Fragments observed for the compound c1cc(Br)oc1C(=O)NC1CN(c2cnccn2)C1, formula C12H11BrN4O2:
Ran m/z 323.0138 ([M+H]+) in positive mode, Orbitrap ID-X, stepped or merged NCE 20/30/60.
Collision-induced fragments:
**tall (30-100%)** 134.0710 [C7H8N3+]	323.0136 [C12H12BrN4O2+]
**medium (5-30%)** 81.0444 [C4H5N2+]	97.0393 [C4H5N2O+]	107.0600 [C6H7N2+]	108.0554 [C5H6N3+]	172.9232 [C5H2BrO2+]
**short (0-5%)** 80.0490 [C5H6N+]
